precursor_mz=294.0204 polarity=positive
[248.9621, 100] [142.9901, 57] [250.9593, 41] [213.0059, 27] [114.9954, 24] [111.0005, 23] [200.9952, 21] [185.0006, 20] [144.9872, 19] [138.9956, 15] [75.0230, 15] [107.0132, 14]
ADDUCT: [M+H]+
NEUTRAL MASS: 293.0125
CANDIDATE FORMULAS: C11H7F4NO2S (-0.8 ppm), C10H12ClNO5S (+2.2 ppm), C13H9Cl2N3O (+2.9 ppm), C11H5ClFN5O2 (+5.3 ppm), C8H9ClFN5O2S (-6.2 ppm); 56 CHNOPSFCl formulas within 10 ppm
FORMULA: C10H12ClNO5S
FRAGMENTS: 248.9621 C8H6ClO5S+; 185.0006 C8H6ClO3+; 111.0005 C6H4Cl+
NEUTRAL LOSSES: C2H7N (dimethylamine or ethylamine) to 248.9621
RDBE: 5
SMILES: CCNS(=O)(=O)c1ccc(OCC(=O)O)c(Cl)c1
INSTRUMENT: Bruker timsTOF Pro 2
COLLISION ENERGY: stepped 20/40/60 eV
CCS: 164.5
